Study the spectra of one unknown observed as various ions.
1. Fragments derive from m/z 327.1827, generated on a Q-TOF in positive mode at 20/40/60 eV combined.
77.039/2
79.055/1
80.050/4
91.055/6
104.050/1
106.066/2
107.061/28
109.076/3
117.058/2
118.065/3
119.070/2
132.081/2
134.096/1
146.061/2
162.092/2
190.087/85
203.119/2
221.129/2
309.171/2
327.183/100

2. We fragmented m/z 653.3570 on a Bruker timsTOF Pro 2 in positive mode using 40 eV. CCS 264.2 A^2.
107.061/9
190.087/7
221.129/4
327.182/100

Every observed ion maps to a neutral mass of 326.1754 from 327.1827 as [M+H]+; 326.1749 from 653.3570 as [2M+H]+.
{"formula": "C18H22N4O2", "fragments": "from the [M+H]+ precursor, 190.087 C11H12NO2+, 118.065 C8H8N+, 107.061 C6H7N2+, 80.050 C5H6N+", "smiles": "CN(Cc1ccc(N)nc1)C(=O)c1ccc(N2CCOCC2)cc1"}
